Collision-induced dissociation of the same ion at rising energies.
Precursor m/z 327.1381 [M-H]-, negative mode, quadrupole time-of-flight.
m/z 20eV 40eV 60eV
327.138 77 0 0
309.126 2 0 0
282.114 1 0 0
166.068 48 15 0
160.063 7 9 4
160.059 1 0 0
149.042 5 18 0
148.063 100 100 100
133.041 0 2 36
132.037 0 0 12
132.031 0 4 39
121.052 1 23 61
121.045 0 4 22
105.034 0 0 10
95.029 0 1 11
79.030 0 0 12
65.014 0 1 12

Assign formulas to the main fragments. 166.068 C9H9FNO-; 149.042 C9H6FO-; 148.063 C6H6N5-; 132.037 C9H5F-; 132.031 C5H2N5-; 121.052 C5H5N4-; 121.045 C8H6F-; 95.029 C6H4F-
Which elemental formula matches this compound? C16H17FN6O
Annotated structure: Cn1ncc2c(NCC(Cc3ccc(F)cc3)C(N)=O)ncnc21
